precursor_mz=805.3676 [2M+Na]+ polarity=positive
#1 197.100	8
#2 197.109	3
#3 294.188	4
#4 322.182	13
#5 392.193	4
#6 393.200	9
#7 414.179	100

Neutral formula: C23H25N3O3
Inferred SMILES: O=C(COc1ccccc1Cc1ccccc1)N1CCCCCC1c1ncon1
Which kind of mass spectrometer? Bruker timsTOF Pro 2
Which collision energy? 60 eV
CCS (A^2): 257.0
